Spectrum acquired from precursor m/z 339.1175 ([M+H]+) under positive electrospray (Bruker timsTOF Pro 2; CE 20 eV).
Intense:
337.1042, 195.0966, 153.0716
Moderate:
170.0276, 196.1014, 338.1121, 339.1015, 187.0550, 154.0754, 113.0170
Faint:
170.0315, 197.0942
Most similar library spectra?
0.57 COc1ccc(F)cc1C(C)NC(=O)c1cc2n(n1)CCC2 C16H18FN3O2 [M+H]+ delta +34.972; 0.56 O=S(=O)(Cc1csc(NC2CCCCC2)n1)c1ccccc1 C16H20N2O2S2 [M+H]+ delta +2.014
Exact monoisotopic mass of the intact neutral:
338.1100
Formula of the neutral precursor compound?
C16H19FN2O3S
Which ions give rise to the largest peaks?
338.1121 C16H19FN2O3S+, 153.0716 C9H10FO+
How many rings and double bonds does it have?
8
Proposed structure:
CC(NC(=O)CCn1c(C)csc1=O)c1cc(F)ccc1OC
